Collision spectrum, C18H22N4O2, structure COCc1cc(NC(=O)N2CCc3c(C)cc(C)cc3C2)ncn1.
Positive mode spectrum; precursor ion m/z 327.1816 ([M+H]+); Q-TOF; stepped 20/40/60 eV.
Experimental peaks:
166.0619, 100 "C7H8N3O2+" / 162.1285, 52 "C11H16N+" / 327.1821, 49 "C18H23N4O2+" / 145.1009, 35 "C11H13+" / 107.0248, 27 "C5H3N2O+" /
170.0971, 26 "C12H12N+" / 188.1076, 24 "C12H14NO+" / 130.0749, 22 / 173.0839, 17 "C9H9N4+" / 105.0707, 12 "C8H9+" /
133.1018, 11 "C10H13+" / 134.0358, 10 "C6H4N3O+"
Ion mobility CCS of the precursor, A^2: 187.5
